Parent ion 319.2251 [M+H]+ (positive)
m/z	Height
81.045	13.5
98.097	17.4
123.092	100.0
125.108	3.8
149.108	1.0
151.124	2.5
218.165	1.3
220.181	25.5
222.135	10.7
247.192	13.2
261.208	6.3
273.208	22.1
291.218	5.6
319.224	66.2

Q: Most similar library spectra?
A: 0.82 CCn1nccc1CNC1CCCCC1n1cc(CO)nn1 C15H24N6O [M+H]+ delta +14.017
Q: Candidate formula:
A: C16H26N6O
Q: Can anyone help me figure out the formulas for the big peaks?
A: 220.181 C13H22N3+, 123.092 C7H11N2+, 98.097 C6H12N+
Q: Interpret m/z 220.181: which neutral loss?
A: C3H5N3O
Q: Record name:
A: {1-[(1R,2S)-2-({[1-(propan-2-yl)-1H-pyrazol-3-yl]methyl}amino)cyclohexyl]-1H-1,2,3-triazol-4-yl}methanol
Q: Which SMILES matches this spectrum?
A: c1c(CO)nnn1C1CCCCC1NCc1ccn(C(C)C)n1
Q: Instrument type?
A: Bruker timsTOF Pro 2
Q: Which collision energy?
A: 20 eV
